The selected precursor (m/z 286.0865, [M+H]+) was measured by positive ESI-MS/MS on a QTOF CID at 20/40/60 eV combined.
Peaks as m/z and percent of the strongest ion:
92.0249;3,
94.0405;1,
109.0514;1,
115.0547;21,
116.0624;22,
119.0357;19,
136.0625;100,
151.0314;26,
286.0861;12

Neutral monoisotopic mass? 285.0781. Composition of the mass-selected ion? C14H13ClN5+. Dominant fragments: 151.0314 C9H8Cl+, 136.0625 C5H6N5+, 119.0357 C5H3N4+, 116.0624 C9H8+, 115.0547 C9H7+. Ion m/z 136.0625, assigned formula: C5H6N5+. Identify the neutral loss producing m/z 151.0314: C5H5N5. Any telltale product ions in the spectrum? 136.0625 = protonated adenine. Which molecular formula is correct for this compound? C14H12ClN5. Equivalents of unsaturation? 11. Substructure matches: aniline nitrogen, benzene ring, imidazole, pyrimidine, aryl chloride. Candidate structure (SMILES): Clc1cccc2c1CCC2Nc1ncnc2nc[nH]c12.
